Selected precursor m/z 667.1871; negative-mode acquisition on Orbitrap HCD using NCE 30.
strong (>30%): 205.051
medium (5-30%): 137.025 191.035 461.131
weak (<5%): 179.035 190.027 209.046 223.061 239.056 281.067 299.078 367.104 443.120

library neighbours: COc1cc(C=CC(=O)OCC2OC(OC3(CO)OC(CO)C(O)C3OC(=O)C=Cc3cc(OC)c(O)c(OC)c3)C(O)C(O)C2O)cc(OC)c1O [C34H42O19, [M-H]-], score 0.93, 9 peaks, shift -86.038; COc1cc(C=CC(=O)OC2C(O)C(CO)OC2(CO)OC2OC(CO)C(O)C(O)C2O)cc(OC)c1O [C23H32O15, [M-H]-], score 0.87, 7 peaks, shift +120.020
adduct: [M-H]-
neutral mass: 668.1952
formula: C30H36O17
fragments: 461.131 C19H25O13-, 239.056 C11H11O6-, 223.061 C11H11O5-, 205.051 C11H9O4-, 191.035 C10H7O4-, 137.025 C7H5O3-
class: Cinnamic acids and derivatives
np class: Shikimates and Phenylpropanoids / Phenylpropanoids (C6-C3) / Cinnamic acids and derivatives
smiles: COc1cc(C=CC(=O)OC2C(O)C(CO)OC2(CO)OC2OC(COC(=O)c3ccc(O)cc3)C(O)C(O)C2O)cc(OC)c1O
name: Tenuifoliside B
main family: Polygalaceae
